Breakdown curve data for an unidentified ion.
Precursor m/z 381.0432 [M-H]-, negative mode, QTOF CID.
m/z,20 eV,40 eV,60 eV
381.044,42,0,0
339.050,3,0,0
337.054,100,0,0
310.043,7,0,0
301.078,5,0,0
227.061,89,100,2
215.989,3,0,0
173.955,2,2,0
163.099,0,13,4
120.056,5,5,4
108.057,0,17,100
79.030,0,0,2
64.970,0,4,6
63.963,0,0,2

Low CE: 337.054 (C14H14ClN4O2S-) most intense. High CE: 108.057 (C5H6N3-) most intense.
{"fragments": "337.054 C14H14ClN4O2S-, 227.061 C8H11N4O2S-, 163.099 C8H11N4-, 108.057 C5H6N3-", "formula": "C15H15ClN4O4S", "smiles": "O=C(O)c1cc(Cl)cc(S(=O)(=O)N2CCN(c3cnccn3)CC2)c1"}
